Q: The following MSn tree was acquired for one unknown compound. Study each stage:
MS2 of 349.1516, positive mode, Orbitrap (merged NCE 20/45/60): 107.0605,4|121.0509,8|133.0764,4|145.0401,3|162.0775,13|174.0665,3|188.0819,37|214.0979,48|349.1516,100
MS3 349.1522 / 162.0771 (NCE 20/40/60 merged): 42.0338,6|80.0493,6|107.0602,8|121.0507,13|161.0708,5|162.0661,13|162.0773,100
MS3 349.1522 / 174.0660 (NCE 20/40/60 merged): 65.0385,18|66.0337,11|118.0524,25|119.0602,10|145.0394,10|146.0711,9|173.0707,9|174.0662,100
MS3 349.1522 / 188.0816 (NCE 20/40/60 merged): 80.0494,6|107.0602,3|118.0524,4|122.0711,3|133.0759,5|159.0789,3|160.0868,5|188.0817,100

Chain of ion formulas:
C17H17N8O+, minus C10H9N3O gives C7H8N5+
C17H17N8O+, minus C8H9N5 gives C9H8N3O+
C17H17N8O+, minus C7H7N5 gives C10H10N3O+
Ionized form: [M+H]+
What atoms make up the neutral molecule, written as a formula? C17H16N8O
Give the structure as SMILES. c1cc(N2CCN(c3ccc(-c4ccco4)nn3)CC2)nn2cnnc12
